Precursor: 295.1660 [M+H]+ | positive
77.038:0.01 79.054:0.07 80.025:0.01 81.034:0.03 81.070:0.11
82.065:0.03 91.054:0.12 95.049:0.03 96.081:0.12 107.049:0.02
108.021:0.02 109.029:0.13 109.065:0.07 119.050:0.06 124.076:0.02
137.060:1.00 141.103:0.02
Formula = C15H22N2O4
Precursor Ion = C15H23N2O4+
Fragments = 137.060 C8H9O2+, 109.029 C6H5O2+, 96.081 C6H10N+, 91.054 C7H7+, 81.070 C6H9+
Rdbe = 6
Name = 2-[3-hydroxy-1-(2-propylfuran-3-carbonyl)piperidin-3-yl]acetamide
Smiles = CCCc1occc1C(=O)N1CCCC(O)(CC(N)=O)C1
Instrument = Bruker timsTOF Pro 2
Collision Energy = 40 eV
Ccs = 165.3
